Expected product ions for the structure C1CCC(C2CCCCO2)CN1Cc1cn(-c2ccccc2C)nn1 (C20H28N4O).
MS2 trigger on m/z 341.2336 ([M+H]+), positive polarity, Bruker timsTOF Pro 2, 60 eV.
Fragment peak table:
<pre>
67.055 (8%)
91.054 (71%)
102.046 (10%)
115.055 (73%)
117.058 (20%)
117.070 (11%)
118.065 (17%)
128.050 (17%)
129.058 (28%)
130.066 (24%)
131.073 (27%)
142.066 (60%)
143.073 (100%)
144.081 (97%)
173.108 (9%)
182.154 (15%)
</pre>
Collision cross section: 186.0
